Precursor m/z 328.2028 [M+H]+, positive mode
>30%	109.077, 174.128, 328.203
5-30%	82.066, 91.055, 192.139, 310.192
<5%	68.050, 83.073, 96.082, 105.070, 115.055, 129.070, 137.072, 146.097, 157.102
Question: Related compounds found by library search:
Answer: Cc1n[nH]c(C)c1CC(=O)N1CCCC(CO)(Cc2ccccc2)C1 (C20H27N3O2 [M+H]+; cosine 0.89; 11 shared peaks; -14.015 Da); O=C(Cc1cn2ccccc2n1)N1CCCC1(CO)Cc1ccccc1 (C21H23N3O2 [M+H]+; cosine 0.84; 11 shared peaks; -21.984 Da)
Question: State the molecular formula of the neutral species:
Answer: C19H25N3O2
Question: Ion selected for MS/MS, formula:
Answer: C19H26N3O2+
Question: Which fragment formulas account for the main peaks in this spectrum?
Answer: 174.128 C12H16N+, 109.077 C6H9N2+, 91.055 C7H7+
Question: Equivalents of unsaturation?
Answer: 9
Question: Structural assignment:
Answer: Cc1n[nH]c(C)c1CC(=O)N1CCCC(CO)(c2ccccc2)C1
Question: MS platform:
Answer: Bruker timsTOF Pro 2
Question: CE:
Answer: stepped 20/40/60 eV
Question: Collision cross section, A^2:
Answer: 185.7
